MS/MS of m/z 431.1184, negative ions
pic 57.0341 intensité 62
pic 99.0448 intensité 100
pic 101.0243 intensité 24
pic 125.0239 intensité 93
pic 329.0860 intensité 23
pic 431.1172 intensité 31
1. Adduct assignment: [M-H]-
2. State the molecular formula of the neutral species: C18H24O12
3. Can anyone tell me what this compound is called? Licoagroside B
4. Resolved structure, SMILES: Cc1occc(=O)c1OC1OC(COC(=O)CC(C)(O)CC(=O)O)C(O)C(O)C1O
5. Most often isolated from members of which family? Fabaceae
6. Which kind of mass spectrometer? Orbitrap ID-X
7. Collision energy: NCE 15
